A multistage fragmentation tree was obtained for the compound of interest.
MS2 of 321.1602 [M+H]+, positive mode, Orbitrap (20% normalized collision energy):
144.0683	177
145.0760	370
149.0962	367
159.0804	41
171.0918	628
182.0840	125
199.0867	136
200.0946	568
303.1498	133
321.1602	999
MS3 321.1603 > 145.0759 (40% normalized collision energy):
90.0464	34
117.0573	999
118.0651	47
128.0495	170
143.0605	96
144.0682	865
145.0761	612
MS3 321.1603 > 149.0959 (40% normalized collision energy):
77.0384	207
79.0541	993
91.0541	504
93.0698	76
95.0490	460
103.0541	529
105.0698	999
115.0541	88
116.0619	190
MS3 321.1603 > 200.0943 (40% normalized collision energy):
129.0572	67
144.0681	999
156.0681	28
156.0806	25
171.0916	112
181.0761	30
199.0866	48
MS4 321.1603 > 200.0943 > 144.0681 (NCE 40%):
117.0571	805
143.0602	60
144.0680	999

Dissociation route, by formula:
C20H21N2O2+ -(C11H12O2)-> C9H9N2+
C20H21N2O2+ -(C10H8N2O)-> C10H13O+
C20H21N2O2+ -(C8H9O)-> C12H12N2O+ -(C3H4O)-> C9H8N2+
What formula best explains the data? C20H20N2O2. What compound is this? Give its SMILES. Cc1ccc(OC(C)C(=O)Nc2cccc3cccnc23)c(C)c1.
